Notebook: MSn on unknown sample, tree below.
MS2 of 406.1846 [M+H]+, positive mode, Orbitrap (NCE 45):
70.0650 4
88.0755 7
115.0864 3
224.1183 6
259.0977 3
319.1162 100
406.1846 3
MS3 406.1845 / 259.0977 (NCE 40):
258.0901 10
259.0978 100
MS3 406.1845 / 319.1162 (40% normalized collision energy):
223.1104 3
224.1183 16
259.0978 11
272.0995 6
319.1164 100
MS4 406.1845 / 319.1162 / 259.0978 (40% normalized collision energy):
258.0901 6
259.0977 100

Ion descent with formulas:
C20H23F3N5O+, minus C4H9NO gives C16H14F3N4+, minus F3H3 gives C16H11N4+
Question: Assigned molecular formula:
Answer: C20H22F3N5O
Question: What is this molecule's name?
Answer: 2-(4-(5-methyl-3-phenyl-2-(trifluoromethyl)pyrazolo[1,5-a]pyrimidin-7-yl)piperazin-1-yl)ethanol
Question: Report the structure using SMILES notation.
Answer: Cc1cc(N2CCN(CCO)CC2)n2nc(C(F)(F)F)c(-c3ccccc3)c2n1
